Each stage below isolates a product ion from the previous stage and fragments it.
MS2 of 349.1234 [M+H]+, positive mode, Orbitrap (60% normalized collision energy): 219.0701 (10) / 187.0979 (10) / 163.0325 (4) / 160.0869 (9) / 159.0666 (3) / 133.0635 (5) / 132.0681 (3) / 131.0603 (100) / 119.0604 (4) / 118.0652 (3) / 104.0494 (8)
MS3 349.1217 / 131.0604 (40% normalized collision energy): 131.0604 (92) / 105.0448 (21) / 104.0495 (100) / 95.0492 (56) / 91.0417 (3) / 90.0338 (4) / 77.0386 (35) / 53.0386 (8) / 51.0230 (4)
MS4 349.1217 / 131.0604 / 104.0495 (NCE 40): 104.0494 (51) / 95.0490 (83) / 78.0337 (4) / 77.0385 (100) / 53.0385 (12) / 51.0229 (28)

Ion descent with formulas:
C18H17N6S+, minus C10H10N4S gives C8H7N2+, minus CHN gives C7H6N+
What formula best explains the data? C18H16N6S. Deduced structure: CCn1c2ccccc2n2c(SCc3nc4ccccc4[nH]3)nnc12.
